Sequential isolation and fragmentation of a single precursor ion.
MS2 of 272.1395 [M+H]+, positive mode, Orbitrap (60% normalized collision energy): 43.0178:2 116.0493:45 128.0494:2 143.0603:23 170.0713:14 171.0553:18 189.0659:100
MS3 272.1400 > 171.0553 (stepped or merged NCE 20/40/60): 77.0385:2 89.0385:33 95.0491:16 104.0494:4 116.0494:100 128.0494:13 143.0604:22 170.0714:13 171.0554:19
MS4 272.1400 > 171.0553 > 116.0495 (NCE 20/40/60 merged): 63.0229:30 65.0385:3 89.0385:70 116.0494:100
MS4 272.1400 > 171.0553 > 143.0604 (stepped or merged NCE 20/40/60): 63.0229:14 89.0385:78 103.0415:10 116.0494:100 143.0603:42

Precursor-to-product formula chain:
C15H18N3O2+ -(C5H11NO)-> C10H7N2O+ -(C2HNO)-> C8H6N+
C15H18N3O2+ -(C5H11NO)-> C10H7N2O+ -(CO)-> C9H7N2+
Formula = C15H17N3O2
Smiles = CC1(CNC(=O)c2cnc(-c3ccccc3)[nH]2)COC1
Name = N-[(3-methyloxetan-3-yl)methyl]-2-phenyl-1H-imidazole-4-carboxamide
